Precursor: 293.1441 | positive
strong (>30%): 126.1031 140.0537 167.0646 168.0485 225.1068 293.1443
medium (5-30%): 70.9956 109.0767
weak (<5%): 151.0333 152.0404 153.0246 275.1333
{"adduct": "[M+H]+", "candidate_formulas": "C14H20N4OS (+3.6 ppm), C6H16F4N8O (-5.1 ppm), C13H24O5S (+8.1 ppm), C16H21ClN2O (+8.8 ppm); 24 CHNOPSFCl formulas within 10 ppm", "formula": "C14H20N4OS", "precursor_ion": "C14H21N4OS+", "fragments": "275.1333 C14H19N4S+, 225.1068 C11H17N2OS+, 168.0485 C8H10NOS+, 167.0646 C8H11N2S+, 140.0537 C7H10NS+, 126.1031 C6H12N3+, 109.0767 C6H9N2+", "neutral_losses": "H2O (water) to 275.1333", "smiles": "CC(Cn1cccn1)NC(=O)Cc1csc(C(C)C)n1", "instrument": "Bruker timsTOF Pro 2", "collision_energy": "20/40/60 eV combined", "ccs": "167.9"}
